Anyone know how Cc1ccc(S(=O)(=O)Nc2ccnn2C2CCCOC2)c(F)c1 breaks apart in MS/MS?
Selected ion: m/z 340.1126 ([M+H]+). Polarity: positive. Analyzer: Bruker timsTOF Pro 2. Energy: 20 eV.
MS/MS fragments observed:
67.055 3 C5H7+
83.048 3 C5H7O+
85.065 35 C5H9O+
167.106 6
256.056 63 C10H11FN3O2S+
258.053 3
340.113 100 C15H19FN3O3S+
CCS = 173.4
